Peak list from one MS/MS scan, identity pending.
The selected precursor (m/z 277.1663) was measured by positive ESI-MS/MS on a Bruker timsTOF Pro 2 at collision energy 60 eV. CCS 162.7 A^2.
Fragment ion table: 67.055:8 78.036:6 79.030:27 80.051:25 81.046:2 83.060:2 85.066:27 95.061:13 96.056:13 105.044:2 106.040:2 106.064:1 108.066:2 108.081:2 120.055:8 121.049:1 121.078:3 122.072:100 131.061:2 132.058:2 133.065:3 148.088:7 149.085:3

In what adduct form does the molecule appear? [M+H]+
Chemical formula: C14H20N4O2
Which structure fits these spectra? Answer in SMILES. O=C(C1CCCCO1)N1CCN(c2ncccn2)CC1
Compound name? 2-[4-(oxane-2-carbonyl)piperazin-1-yl]pyrimidine
